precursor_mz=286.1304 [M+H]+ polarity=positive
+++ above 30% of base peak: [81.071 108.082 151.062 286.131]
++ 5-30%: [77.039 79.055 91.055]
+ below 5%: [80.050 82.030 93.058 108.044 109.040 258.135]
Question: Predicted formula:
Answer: C14H15N5O2
Question: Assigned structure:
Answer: COc1cnc(-c2noc(C3(C#N)CCCCC3)n2)cn1
Question: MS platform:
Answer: Bruker timsTOF Pro 2
Question: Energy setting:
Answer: stepped 20/40/60 eV
Question: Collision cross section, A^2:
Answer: 172.6
